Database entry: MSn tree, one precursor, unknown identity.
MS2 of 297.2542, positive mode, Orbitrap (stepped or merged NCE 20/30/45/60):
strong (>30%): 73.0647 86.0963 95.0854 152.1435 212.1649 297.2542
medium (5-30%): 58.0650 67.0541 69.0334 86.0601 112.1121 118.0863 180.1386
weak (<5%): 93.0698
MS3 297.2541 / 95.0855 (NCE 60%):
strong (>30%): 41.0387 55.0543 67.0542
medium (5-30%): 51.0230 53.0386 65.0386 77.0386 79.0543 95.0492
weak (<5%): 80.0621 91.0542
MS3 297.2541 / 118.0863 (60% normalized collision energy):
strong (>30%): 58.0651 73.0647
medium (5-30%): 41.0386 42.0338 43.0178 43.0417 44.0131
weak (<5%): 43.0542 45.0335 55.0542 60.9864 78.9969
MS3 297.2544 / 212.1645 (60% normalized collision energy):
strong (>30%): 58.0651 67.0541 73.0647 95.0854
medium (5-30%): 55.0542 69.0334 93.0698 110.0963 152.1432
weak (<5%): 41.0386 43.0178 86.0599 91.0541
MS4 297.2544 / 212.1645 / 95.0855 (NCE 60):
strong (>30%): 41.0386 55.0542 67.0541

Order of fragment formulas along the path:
C17H33N2O2+, minus C10H22N2O2 gives C7H11+
C17H33N2O2+, minus C12H21N gives C5H12NO2+
C17H33N2O2+, minus C5H11N gives C12H22NO2+, minus C5H11NO2 gives C7H11+
Ion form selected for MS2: [M+H]+. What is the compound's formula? C17H32N2O2. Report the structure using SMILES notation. COC(C)(C)C(=O)NCC1(N2CCCCC2)CCCCC1. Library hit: 2-methoxy-2-methyl-N-{[1-(piperidin-1-yl)cyclohexyl]methyl}propanamide.
